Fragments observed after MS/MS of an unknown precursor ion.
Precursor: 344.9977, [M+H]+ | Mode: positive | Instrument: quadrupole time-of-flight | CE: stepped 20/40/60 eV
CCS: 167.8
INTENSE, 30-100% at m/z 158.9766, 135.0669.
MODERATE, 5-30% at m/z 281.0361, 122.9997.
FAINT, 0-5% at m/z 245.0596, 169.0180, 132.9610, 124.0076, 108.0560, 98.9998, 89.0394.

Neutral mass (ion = [M+H]+): 344.9977 - 1.0073 = 343.9904 Da.
Mass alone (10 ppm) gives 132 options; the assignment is C12H10Cl2N4O2S, error +0.8 ppm, RDBE 9.
Fragment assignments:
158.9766 C7H5Cl2+, loss of C5H6N4O2S
124.0076 C7H5Cl+, loss of C5H6ClN4O2S
122.9997 C7H4Cl+, loss of C5H7ClN4O2S
108.0560 C5H6N3+, loss of C7H5Cl2NO2S
Cleaved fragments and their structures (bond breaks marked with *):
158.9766 *Cc1ccc(Cl)cc1Cl
108.0560 *c1nn(C)cc1C#N
These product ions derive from Cn1cc(C#N)c(NS(=O)(=O)Cc2ccc(Cl)cc2Cl)n1, molecular formula C12H10Cl2N4O2S.
